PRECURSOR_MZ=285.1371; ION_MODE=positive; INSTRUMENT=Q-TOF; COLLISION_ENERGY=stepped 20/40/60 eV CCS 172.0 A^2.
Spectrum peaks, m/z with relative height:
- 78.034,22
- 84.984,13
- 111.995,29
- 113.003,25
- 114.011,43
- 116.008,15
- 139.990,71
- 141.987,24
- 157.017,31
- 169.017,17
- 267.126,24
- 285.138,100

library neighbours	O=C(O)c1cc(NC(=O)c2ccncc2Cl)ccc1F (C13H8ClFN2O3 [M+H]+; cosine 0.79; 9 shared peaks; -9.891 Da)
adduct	[M+H]+
formula	C14H21ClN2O2
precursor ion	C14H22ClN2O2+
fragments	267.126 C14H20ClN2O+, 169.017 C7H6ClN2O+, 157.017 C6H6ClN2O+, 139.990 C6H3ClNO+, 114.011 C5H5ClN+, 111.995 C5H3ClN+, 78.034 C5H4N+
smiles	CCC(CC)(CCO)CNC(=O)c1ccncc1Cl
